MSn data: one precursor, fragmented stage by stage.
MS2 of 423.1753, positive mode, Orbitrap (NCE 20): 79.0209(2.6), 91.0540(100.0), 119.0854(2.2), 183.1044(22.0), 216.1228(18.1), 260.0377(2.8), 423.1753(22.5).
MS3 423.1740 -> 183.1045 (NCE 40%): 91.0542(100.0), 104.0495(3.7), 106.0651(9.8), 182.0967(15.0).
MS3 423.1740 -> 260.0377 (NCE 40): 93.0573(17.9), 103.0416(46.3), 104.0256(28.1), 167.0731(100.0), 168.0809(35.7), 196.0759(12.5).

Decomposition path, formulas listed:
C24H27N2O3S+ -(C11H17N)-> C13H10NO3S+
Adduct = [M+H]+
Formula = C24H26N2O3S
Smiles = CCCCN(Cc1ccccc1)C(=O)c1ccc(S(=O)(=O)Nc2ccccc2)cc1
